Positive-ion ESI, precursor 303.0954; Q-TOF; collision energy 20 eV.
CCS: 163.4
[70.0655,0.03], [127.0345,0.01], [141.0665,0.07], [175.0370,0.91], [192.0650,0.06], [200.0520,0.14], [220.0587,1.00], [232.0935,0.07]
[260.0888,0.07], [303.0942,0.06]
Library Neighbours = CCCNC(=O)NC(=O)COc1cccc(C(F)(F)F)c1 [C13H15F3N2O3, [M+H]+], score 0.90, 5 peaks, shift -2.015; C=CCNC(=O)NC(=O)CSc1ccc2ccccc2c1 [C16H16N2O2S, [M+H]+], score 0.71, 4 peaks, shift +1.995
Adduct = [M+H]+
Neutral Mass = 302.0878
Candidate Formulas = C13H13F3N2O3 (+1.0 ppm), C11H24ClO3PS (+3.0 ppm), C7H14F3N6O2P (+4.4 ppm), C12H19N2O3PS (+9.0 ppm); 52 CHNOPSFCl formulas within 10 ppm
Formula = C13H13F3N2O3
Groups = amide; imide; urea; benzene ring; trifluoromethyl
Name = 3-cyclopropyl-1-{2-[3-(trifluoromethyl)phenoxy]acetyl}urea
Smiles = O=C(COc1cccc(C(F)(F)F)c1)NC(=O)NC1CC1
